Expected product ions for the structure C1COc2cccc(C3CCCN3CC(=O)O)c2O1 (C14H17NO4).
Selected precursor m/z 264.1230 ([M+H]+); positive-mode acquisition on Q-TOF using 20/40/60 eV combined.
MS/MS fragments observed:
189.092(100) [C12H13O2+]|264.124(35) [C14H18NO4+]|174.068(19) [C11H10O2+]|117.070(18) [C9H9+]|115.054(17) [C9H7+]|118.042(13) [C8H6O+]|91.054(12) [C7H7+]|149.060(11) [C9H9O2+]|145.065(8) [C10H9O+]|128.065(8)|133.065(7) [C9H9O+]|105.070(7) [C8H9+]|77.039(5) [C6H5+]|90.046(5) [C7H6+]|127.055(5) [C10H7+]|146.072(4) [C10H10O+]|131.050(4) [C9H7O+]|103.054(3) [C8H7+]|89.039(3) [C7H5+]|79.054(2) [C6H7+]
